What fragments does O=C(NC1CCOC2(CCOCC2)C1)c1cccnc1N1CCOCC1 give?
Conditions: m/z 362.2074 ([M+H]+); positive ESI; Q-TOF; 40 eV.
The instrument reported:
+++ (>30%) at m/z 145.077 [C9H9N2+], 161.071 [C9H9N2O+], 191.082 [C10H11N2O2+].
++ (5-30%) at m/z 133.077 [C8H9N2+], 163.087 [C9H11N2O+], 173.072 [C10H9N2O+].
+ (<5%) at m/z 81.070 [C6H9+], 92.049 [C6H6N+], 107.086 [C8H11+], 147.055 [C8H7N2O+].
